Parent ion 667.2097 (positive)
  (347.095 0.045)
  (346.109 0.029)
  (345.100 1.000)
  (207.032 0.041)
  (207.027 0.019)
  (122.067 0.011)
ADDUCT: [2M+Na]+
NEUTRAL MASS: 322.1100
FORMULA: C14H18N4O3S
PRECURSOR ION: C28H36N8NaO6S2+
INSTRUMENT: Bruker timsTOF Pro 2
COLLISION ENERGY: 40 eV
CCS: 243.4
